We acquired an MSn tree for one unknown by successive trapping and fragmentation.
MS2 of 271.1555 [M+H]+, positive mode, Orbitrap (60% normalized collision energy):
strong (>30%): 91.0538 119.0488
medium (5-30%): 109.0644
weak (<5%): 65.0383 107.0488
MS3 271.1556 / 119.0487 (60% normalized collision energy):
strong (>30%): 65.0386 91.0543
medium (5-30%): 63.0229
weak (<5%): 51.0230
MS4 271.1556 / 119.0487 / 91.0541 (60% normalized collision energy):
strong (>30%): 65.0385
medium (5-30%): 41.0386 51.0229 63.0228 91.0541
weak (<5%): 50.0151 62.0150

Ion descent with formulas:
C15H19N4O+, minus C7H12N4 gives C8H7O+, minus CO gives C7H7+
Question: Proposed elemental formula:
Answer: C15H18N4O
Question: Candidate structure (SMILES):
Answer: c1cccc(C)c1C(=O)N1CCC(c2n[nH]c(C)n2)C1
